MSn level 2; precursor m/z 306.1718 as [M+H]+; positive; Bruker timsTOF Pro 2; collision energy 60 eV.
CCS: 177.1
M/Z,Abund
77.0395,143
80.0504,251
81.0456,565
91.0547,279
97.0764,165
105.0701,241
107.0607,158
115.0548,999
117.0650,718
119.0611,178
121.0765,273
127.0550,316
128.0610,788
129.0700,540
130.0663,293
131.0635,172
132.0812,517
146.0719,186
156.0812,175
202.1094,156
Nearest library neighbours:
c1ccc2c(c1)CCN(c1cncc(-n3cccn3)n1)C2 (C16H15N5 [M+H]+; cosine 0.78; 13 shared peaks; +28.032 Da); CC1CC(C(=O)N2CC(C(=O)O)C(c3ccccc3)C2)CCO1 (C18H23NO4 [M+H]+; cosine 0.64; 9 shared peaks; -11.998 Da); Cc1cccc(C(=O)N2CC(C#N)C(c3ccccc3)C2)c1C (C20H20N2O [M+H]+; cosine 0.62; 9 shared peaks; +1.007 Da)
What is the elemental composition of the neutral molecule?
C18H19N5
What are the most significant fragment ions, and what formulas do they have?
132.0812 C9H10N+; 130.0663 C9H8N+; 115.0548 C9H7+; 91.0547 C7H7+; 81.0456 C4H5N2+
Q: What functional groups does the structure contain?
benzene ring; pyrazole
Deduced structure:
Cc1cc(C)n(-c2cncc(N3CCc4ccccc4C3)n2)n1
